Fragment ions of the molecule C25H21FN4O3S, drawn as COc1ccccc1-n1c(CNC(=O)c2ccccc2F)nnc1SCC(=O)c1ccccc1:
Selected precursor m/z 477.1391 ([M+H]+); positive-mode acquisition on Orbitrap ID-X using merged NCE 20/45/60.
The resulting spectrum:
# Dominant [over 30%]
105.033 123.024 188.082
# Intermediate [5 to 30%]
91.054 95.049 120.044 160.087 338.097 477.139
# Minor [up to 5%]
44.979 77.038 135.026 151.021 163.022 186.066 326.096
